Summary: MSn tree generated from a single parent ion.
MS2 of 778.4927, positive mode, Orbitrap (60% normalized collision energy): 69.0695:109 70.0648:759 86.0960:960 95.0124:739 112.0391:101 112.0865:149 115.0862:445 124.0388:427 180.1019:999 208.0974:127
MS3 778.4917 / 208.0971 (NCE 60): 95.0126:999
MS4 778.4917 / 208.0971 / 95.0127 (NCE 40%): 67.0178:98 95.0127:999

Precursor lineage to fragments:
C36H64N11O8+, minus C25H50N10O5 gives C11H14NO3+, minus C6H11NO gives C5H3O2+
1. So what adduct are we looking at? [M+H]+
2. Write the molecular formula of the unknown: C36H63N11O8
3. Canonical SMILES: CCC(C)C(NC(=O)C(CC(C)C)NC(=O)c1ccco1)C(=O)NCC(=O)NC(CCCN=C(N)N)C(=O)NC(CC(C)C)C(=O)NC(CCCN)C(N)=O
4. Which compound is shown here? 2-furoyl-LIGRLO-amide
